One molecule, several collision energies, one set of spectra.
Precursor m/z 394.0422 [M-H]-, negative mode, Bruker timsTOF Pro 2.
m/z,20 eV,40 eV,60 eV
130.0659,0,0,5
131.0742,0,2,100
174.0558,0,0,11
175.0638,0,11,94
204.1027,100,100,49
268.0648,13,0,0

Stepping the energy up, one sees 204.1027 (C12H14NO2-) lose its lead to 131.0742 (C9H9N-).
{"fragments": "268.0648 C12H14NO4S-, 204.1027 C12H14NO2-, 174.0558 C10H8NO2-, 131.0742 C9H9N-", "formula": "C17H17NO6S2", "smiles": "CCOC(=O)c1ccc2c(c1)CCCN2S(=O)(=O)c1cc(C(=O)O)cs1"}
